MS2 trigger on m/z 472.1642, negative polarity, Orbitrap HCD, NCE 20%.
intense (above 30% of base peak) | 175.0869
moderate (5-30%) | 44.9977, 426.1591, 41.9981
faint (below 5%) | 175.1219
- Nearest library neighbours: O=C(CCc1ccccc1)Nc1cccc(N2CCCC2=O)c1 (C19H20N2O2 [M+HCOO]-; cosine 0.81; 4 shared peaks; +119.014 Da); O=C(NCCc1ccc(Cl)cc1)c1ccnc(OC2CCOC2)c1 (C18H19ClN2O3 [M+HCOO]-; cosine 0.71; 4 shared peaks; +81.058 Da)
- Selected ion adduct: [M+HCOO]-
- Neutral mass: 427.1663
- Formula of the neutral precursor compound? C23H26ClN3O3
- What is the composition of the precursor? C24H27ClN3O5-
- Peak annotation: 426.1591 C23H25ClN3O3-; 175.0869 C10H11N2O-; 41.9981 CNO-
- Molecular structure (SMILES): O=C1NCCN(C(=O)NCC2(c3cccc(Cl)c3)CCOCC2)C1c1ccccc1
